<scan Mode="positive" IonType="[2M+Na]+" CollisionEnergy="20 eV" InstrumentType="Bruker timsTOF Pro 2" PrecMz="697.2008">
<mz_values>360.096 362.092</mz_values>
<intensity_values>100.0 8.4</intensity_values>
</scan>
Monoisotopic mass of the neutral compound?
337.1060
Empirical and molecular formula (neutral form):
C16H17F2N3OS
